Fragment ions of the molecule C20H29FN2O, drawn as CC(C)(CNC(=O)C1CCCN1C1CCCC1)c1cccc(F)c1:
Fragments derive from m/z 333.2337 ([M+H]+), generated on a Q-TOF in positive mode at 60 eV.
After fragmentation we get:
mz_values = [138.1281,109.0449,70.0654,69.0702,68.0497]
intensity_values = [40,3,100,6,3]
CCS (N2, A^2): 181.5
